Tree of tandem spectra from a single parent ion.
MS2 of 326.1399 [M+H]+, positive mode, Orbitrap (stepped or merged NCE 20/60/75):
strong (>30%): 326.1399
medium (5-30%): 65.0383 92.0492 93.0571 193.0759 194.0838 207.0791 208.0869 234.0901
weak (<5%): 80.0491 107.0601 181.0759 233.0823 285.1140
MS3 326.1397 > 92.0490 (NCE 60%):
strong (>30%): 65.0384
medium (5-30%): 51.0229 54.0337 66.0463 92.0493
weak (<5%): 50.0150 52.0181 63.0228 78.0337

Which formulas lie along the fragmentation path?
C20H16N5+ -(C14H10N4)-> C6H6N+
1. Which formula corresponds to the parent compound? C20H15N5
2. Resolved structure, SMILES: c1cc(Nc2nc3ccccc3[nH]2)cc(-c2nc3ccccc3[nH]2)c1
